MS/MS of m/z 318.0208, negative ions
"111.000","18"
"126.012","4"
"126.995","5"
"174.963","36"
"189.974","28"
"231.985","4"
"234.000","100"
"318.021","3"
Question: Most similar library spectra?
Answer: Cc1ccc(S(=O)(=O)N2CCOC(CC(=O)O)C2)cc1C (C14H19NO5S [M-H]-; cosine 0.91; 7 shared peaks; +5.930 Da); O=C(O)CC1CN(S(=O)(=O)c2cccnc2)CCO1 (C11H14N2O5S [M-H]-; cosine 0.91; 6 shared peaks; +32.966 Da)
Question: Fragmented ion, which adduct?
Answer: [M-H]-
Question: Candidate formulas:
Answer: C12H14ClNO5S (-0.1 ppm), C11H6FN7O2S (-2.2 ppm), C10H13N3O5S2 (-5.0 ppm), C16H6ClN5O (+6.2 ppm); 80 CHNOPSFCl formulas within 10 ppm
Question: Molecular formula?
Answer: C12H14ClNO5S
Question: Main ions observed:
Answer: 234.000 C8H9ClNO3S-; 189.974 C6H5ClNO2S-; 174.963 C6H4ClO2S-
Question: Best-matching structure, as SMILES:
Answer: O=C(O)CC1CN(S(=O)(=O)c2ccc(Cl)cc2)CCO1
Question: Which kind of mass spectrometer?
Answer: Bruker timsTOF Pro 2
Question: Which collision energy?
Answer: 20/40/60 eV combined
Question: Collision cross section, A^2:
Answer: 186.5
